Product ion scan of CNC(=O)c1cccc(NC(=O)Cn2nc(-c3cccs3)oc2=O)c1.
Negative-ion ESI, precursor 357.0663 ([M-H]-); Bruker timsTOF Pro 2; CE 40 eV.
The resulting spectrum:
149.072 100 C8H9N2O-
175.051 52
231.065 35
118.029 28 C7H4NO-
174.067 21 C9H8N3O-
107.991 16
82.997 16 C4H3S-
173.034 13
145.040 11
92.051 11 C6H6N-
230.057 10 C11H8N3O3-
202.061 10 C10H8N3O2-
204.078 8 C10H10N3O2-
172.028 6
166.992 6 C6H3N2O2S-
117.046 6 C7H5N2-
97.004 5 C3HN2O2-
177.067 5 C9H9N2O2-
159.056 5 C9H7N2O-
126.001 4
Collision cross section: 189.5
